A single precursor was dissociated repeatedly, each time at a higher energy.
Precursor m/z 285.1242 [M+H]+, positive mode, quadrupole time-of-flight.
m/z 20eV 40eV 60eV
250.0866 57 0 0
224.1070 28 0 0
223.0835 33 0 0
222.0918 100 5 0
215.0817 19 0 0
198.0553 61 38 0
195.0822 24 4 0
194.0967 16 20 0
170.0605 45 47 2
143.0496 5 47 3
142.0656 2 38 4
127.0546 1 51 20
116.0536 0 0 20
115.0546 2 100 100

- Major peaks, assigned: 250.0866 C16H12NO2+; 215.0817 C12H11N2O2+; 198.0553 C12H8NO2+; 170.0605 C11H8NO+; 142.0656 C10H8N+
- Best-fit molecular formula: C16H16N2O3
- SMILES: C1CC(NC(=O)c2noc3c2CCc2ccccc2-3)C1O
